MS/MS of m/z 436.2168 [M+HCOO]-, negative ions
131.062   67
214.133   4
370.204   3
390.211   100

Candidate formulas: C15H33N7OS2 (-0.5 ppm), C20H27F2N5O (+0.6 ppm), C16H32F3NO6 (+1.1 ppm), C18H33NO8 (-5.2 ppm), C14H30ClN9O2 (-6.4 ppm); 46 CHNOPSFCl formulas within 10 ppm. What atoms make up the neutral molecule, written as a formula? C20H27F2N5O. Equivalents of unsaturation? 9. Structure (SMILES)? Cc1nc2ccccc2n1C1CCN(C(=O)NC2CCN(CC(F)F)C2)CC1. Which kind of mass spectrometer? Bruker timsTOF Pro 2. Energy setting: 20/40/60 eV combined. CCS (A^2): 208.1.
